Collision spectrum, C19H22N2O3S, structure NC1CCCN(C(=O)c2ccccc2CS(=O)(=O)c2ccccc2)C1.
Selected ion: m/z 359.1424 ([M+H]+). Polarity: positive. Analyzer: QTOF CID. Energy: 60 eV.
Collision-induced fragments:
big peaks, over 30%:
97.0113 [C5H5S+]; 125.0063 [C6H5OS+]; 177.0708
mid-size peaks, 5 to 30%:
77.0390 [C6H5+]; 89.0390 [C7H5+]; 90.0468 [C7H6+]; 118.0418 [C8H6O+]; 152.0626; 165.0706; 194.0738; 195.0801
Collision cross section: 178.4
